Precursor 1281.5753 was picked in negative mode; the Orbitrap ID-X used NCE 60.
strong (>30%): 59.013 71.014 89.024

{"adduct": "[M-H]-", "formula": "C59H94O30", "precursor_ion": "C59H93O30-", "class": "Terpene glycosides", "np_class": "Terpenoids; Triterpenoids; Oleanane triterpenoids", "smiles": "CC1(C)CCC2(C(=O)OC3OC(COC4OC(COC5OC(CO)C(O)C(O)C5O)C(O)C(O)C4O)C(O)C(OC4OC(CO)C(O)C(O)C4O)C3O)C(O)CC3(C)C(=CCC4C5(C)CCC(OC6OCC(O)C(O)C6O)C(C)(C(=O)O)C5CCC43C)C2C1"}
